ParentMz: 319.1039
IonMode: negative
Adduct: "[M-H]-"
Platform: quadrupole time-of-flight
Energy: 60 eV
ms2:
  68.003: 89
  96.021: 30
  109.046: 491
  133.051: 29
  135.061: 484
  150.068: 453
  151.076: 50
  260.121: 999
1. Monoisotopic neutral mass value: 320.1107
2. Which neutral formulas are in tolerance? C9H17ClN8O3 (-0.1 ppm), C13H20O9 (+1.4 ppm), C15H17FN4OS (+1.5 ppm), C13H22FN2O2PS (-3.7 ppm), C20H14F2N2 (-4.1 ppm); 60 CHNOPSFCl formulas within 10 ppm
3. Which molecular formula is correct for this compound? C15H17FN4OS
4. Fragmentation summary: 135.061 C9H8F-; 109.046 C7H6F-; 68.003 C2N2O-
5. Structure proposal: O=C(Nc1nncs1)N1CCC(Cc2cccc(F)c2)CC1
6. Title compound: 4-[(3-fluorophenyl)methyl]-N-(1,3,4-thiadiazol-2-yl)piperidine-1-carboxamide
